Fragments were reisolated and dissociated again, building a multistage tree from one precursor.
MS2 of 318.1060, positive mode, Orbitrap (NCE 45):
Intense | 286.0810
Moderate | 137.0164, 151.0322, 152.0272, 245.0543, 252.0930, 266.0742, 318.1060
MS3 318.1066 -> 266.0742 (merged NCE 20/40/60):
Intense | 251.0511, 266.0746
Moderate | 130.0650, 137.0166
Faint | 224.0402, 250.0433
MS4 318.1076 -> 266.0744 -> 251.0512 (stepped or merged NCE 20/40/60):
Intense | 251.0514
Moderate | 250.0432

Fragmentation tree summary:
C16H17FN3OS+ -(CH5FO)-> C15H12N3S+ -(CH3)-> C14H9N3S+
- In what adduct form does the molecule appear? [M+H]+
- Write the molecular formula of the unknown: C16H16FN3OS
- Best-matching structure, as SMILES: COC(C)(CNc1nc2cnccc2s1)c1ccccc1F
